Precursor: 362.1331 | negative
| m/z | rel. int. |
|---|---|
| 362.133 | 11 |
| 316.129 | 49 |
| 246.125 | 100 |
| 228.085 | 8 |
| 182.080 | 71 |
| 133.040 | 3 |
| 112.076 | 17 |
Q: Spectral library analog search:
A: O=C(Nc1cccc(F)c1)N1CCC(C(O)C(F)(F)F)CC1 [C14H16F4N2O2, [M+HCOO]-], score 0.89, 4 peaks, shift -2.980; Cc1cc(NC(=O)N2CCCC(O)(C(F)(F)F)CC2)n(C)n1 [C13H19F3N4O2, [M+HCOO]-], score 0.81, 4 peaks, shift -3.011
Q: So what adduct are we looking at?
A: [M+HCOO]-
Q: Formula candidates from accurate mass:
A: C14H18F3N3O2 (-0.7 ppm), C12H23N5OS2 (+1.6 ppm), C10H20N7O3P (-5.1 ppm), C20H16FN3 (+6.5 ppm), C10H14F3N9 (+7.8 ppm); 38 CHNOPSFCl formulas within 10 ppm
Q: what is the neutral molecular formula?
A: C14H18F3N3O2
Q: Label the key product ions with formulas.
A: 316.129 C14H17F3N3O2-; 246.125 C13H16N3O2-; 182.080 C7H11F3NO-; 133.040 C7H5N2O-; 112.076 C6H10NO-
Q: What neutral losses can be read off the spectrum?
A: CH2O2 (formic acid from the adduct) to 316.129
Q: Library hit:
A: N-[(pyridin-3-yl)methyl]-4-(2,2,2-trifluoro-1-hydroxyethyl)piperidine-1-carboxamide
Q: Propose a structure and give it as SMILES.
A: O=C(NCc1cccnc1)N1CCC(C(O)C(F)(F)F)CC1
Q: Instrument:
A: Bruker timsTOF Pro 2
Q: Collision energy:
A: 20 eV
Q: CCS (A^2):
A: 175.5
